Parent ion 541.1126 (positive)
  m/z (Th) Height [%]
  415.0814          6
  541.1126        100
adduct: [M+H]+
formula: C30H20O10
fragments: 415.0814 C24H15O7+
rdbe: 21
groups: ketone, phenol, benzene ring
smiles: Oc1cc(O)c2c(=O)cc(-c3ccc(O)cc3)oc2c1C1C(=O)c2c(O)cc(O)cc2OC1c1ccc(O)cc1
name: Volkensiflavone
main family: Clusiaceae
instrument: Orbitrap ID-X
collision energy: 15% (normalized)
